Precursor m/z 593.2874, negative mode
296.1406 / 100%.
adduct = [2M-H]-
formula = C17H19N3O2
fragments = 296.1406 C17H18N3O2-
rdbe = 10
instrument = Bruker timsTOF Pro 2
collision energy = 40 eV
ccs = 239.5
